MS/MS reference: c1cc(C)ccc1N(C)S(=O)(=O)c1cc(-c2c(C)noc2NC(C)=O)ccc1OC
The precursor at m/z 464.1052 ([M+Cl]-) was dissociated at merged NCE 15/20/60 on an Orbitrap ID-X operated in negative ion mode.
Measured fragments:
{"mz_values": [123.0082, 130.0654, 131.0372, 158.0605, 173.0714, 201.0661, 204.0297, 215.0818, 243.0766, 275.0611, 428.1298],
 "intensity_values": [10, 10, 18, 13, 10, 12, 22, 61, 72, 11, 100],
 "ion": ["", "", "", "", "C10H9N2O-", "C11H9N2O2-", "", "C12H11N2O2-", "C13H11N2O3-", "", "C21H22N3O5S-"]}
